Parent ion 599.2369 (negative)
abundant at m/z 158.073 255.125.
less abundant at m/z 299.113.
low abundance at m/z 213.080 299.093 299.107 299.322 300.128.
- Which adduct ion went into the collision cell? [2M-H]-
- What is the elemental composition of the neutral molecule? C15H16N4O3
- Structure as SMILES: c1(-c2nnc(C)[nH]2)ccc(C(=O)N2CCC(C(=O)O)C2)cc1
- Which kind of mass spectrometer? Bruker timsTOF Pro 2
- Energy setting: 60 eV
- Collision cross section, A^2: 235.4
